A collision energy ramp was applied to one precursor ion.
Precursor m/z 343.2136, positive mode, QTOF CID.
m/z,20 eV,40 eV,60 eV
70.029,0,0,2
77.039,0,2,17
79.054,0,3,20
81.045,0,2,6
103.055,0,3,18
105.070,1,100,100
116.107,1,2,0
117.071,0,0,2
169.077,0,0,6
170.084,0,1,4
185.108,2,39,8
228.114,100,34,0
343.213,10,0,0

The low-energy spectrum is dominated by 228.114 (C13H14N3O+), the high-energy spectrum by 105.070 (C8H9+).
{"adduct": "[M+H]+", "fragments": "228.114 C13H14N3O+, 185.108 C12H13N2+, 105.070 C8H9+, 103.055 C8H7+, 79.054 C6H7+, 77.039 C6H5+", "formula": "C19H26N4O2", "smiles": "CCC1COCCN1C(=O)NCc1nccn1CCc1ccccc1"}
